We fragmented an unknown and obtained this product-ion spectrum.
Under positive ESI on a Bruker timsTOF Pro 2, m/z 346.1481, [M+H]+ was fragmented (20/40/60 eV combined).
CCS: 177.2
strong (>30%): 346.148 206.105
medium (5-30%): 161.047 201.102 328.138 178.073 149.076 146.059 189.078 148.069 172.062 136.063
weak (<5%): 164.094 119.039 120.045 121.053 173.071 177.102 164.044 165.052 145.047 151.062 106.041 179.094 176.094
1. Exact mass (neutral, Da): 345.1401
2. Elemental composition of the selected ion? C17H18F2N5O+
3. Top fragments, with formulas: 328.138 C17H16F2N5+, 206.105 C9H12N5O+, 189.078 C9H9N4O+, 178.073 C7H8N5O+, 164.044 C10H6F2+, 161.047 C7H5N4O+, 149.076 C10H10F+
4. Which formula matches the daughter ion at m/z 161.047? C7H5N4O+
5. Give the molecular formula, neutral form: C17H17F2N5O
6. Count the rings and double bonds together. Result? 11
7. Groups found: alcohol; aniline nitrogen; benzene ring; pyrrolidine; imidazole; pyrimidine; aryl fluoride
8. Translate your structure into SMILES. CCn1cnc2c(N3CC(O)CC3c3ccc(F)c(F)c3)ncnc21
